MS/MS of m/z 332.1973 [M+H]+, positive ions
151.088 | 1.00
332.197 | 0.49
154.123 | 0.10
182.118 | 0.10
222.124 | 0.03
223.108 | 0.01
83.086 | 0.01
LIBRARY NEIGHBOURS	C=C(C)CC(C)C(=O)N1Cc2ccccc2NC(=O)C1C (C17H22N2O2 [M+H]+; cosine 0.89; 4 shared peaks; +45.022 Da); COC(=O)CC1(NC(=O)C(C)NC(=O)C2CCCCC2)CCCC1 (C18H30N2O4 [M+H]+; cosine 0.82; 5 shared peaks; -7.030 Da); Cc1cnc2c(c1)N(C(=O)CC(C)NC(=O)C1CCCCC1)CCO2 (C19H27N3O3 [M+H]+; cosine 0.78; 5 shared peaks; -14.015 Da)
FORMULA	C18H25N3O3
PRECURSOR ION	C18H26N3O3+
GROUPS	amide; pyridine
NAME	N-[(2S)-1-{6-methyl-1H,2H,3H-pyrido[2,3-b][1,4]oxazin-1-yl}-1-oxopropan-2-yl]cyclohexanecarboxamide
SMILES	Cc1ccc2c(n1)OCCN2C(=O)C(C)NC(=O)C1CCCCC1
INSTRUMENT	Bruker timsTOF Pro 2
COLLISION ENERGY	20 eV
CCS	184.4
